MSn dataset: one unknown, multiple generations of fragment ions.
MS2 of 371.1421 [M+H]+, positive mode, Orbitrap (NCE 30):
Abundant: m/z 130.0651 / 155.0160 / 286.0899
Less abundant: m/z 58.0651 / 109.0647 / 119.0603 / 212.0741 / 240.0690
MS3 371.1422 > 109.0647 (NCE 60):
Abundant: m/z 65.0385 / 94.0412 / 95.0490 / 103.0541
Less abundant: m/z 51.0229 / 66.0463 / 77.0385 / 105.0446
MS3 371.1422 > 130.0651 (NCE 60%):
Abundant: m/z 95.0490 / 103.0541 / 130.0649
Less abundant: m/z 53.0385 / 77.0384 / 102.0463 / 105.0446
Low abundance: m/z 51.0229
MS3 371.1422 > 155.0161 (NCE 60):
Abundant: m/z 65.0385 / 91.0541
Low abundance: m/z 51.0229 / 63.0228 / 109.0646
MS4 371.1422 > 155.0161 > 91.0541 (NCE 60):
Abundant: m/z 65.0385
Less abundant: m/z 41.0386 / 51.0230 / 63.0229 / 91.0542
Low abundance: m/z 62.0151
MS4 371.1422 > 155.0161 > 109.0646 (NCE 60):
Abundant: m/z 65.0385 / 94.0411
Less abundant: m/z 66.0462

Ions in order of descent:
C20H23N2O3S+ -(C11H15NO3S)-> C9H8N+
C20H23N2O3S+ -(C13H16N2O)-> C7H7O2S+ -(O2S)-> C7H7+
Formula: C20H22N2O3S
Smiles: Cc1ccc(S(=O)(=O)N2Cc3ccccc3CC2C(=O)N2CCC2)cc1
